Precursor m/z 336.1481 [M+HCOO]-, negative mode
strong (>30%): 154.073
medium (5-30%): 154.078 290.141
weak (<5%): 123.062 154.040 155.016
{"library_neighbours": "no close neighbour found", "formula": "C14H18FN5O", "groups": "urea, benzene ring, aryl fluoride", "name": "1-[2-(4-fluoro-2-methylphenyl)ethyl]-3-[(1-methyl-1H-1,2,4-triazol-5-yl)methyl]urea", "smiles": "Cc1cc(F)ccc1CCNC(=O)NCc1ncnn1C", "instrument": "Bruker timsTOF Pro 2", "collision_energy": "stepped 20/60 eV", "ccs": "180.4"}
